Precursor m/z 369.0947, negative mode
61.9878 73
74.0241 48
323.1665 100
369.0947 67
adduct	[M+Cl]-
neutral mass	334.1248
formula	C18H20ClFN2O
instrument	Orbitrap ID-X
collision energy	NCE 15/20/60 merged
